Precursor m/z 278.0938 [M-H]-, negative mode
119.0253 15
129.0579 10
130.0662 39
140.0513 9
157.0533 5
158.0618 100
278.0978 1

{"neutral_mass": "279.1008", "formula": "C16H13N3O2", "fragments": "158.0618 C10H8NO-, 157.0533 C10H7NO-, 140.0513 C10H6N-, 130.0662 C9H8N-, 129.0579 C9H7N-, 119.0253 C6H3N2O-", "smiles": "Cc1nc(-c2ccco2)ccc1C(=O)Nc1cccnc1", "instrument": "Bruker timsTOF Pro 2", "collision_energy": "40 eV", "ccs": "167.6"}
